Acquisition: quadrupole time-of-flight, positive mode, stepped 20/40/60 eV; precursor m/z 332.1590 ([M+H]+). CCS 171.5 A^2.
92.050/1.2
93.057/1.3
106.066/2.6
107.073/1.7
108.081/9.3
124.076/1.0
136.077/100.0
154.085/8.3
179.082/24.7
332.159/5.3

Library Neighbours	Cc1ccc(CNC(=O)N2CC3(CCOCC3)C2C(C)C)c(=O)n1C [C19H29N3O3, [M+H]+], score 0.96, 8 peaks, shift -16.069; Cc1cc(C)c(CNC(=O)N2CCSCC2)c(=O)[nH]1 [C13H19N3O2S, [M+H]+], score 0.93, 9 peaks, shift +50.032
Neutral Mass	331.1508
Candidate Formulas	C11H26ClN3O6 (+2.1 ppm), C15H20F3N3O2 (+2.9 ppm), C10H21N9O2S (-6.5 ppm), C20H20F3N (-9.2 ppm); 43 CHNOPSFCl formulas within 10 ppm
Formula	C15H20F3N3O2
Fragments	179.082 C9H11N2O2+, 154.085 C6H11F3N+, 108.081 C7H10N+
Smiles	Cc1ccc(CNC(=O)N2CCCC(C(F)(F)F)C2)c(=O)n1C
